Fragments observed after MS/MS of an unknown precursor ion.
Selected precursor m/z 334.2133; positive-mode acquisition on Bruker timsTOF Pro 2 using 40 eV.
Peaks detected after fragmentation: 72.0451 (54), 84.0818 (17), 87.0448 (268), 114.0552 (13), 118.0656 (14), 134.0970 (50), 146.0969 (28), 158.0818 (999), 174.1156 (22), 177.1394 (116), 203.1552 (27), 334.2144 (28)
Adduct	[M+H]+
Precursor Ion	C18H28N3O3+
Formula	C18H27N3O3
Name	N-{2-[4-(3-methylphenyl)piperazin-1-yl]ethyl}-1,4-dioxane-2-carboxamide
Smiles	Cc1cccc(N2CCN(CCNC(=O)C3COCCO3)CC2)c1
